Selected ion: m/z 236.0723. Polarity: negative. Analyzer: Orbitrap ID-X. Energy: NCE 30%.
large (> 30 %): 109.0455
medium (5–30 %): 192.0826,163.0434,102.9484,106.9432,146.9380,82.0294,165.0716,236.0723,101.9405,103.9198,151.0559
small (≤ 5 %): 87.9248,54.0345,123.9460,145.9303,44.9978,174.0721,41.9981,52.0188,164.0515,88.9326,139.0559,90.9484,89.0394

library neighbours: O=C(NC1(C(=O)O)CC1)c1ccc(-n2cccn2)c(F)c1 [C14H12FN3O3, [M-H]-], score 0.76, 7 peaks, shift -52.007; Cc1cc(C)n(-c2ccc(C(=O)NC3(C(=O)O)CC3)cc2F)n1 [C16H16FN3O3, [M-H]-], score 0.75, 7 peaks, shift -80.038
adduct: [M-H]-
candidate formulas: C8H11N7S (-0.4 ppm), C10H14F3NS (-1.4 ppm), C9H17Cl2N3 (-1.6 ppm), C12H12FNO3 (-2.3 ppm); 8 CHNOPSFCl formulas within 5 ppm
formula: C12H12FNO3
precursor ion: C12H11FNO3-
fragments: 192.0826 C11H11FNO-, 163.0434 C9H6FNO-, 109.0455 C7H6F-, 82.0294 C4H4NO-, 54.0345 C3H4N-
smiles: Cc1cc(F)cc(C(=O)NC2(C(=O)O)CC2)c1
